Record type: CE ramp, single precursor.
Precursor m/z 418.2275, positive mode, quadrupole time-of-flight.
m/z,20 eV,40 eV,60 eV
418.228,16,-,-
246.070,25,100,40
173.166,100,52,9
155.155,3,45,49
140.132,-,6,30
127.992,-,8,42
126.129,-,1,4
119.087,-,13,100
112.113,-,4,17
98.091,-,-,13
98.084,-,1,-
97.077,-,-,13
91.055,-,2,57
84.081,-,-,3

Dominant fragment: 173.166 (C9H21N2O+) at low energy, 119.087 (C9H11+) at high energy.
In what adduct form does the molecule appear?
[M+H]+
Formula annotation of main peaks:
246.070 C12H12N3OS+; 173.166 C9H21N2O+; 155.155 C9H19N2+; 140.132 C8H16N2+; 127.992 C3H2N3OS+; 119.087 C9H11+; 112.113 C7H14N+; 97.077 C5H9N2+
What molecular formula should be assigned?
C21H31N5O2S
Elucidated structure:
CC1CN(CC(C)(C)O)CCN1C(=O)Nc1nnc(C(C)(C)c2ccccc2)s1
